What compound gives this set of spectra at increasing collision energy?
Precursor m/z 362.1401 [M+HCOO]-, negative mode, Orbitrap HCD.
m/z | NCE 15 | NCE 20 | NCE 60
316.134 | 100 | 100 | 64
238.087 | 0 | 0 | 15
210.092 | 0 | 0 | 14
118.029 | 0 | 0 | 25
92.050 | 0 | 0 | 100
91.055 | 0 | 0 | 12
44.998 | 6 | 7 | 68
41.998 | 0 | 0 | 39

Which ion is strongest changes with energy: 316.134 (C21H18NO2-) at the low end, 92.050 (C6H6N-) at the high end.
Key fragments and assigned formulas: 316.134 C21H18NO2-, 238.087 C15H12NO2-, 210.092 C14H12NO-, 118.029 C7H4NO-, 92.050 C6H6N-, 91.055 C7H7-, 41.998 CNO-
Suggest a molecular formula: C21H19NO2
Identify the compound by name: N-{3-[hydroxy(phenyl)methyl]phenyl}-4-methylbenzamide
Resolved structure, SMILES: Cc1ccc(C(=O)Nc2cccc(C(O)c3ccccc3)c2)cc1
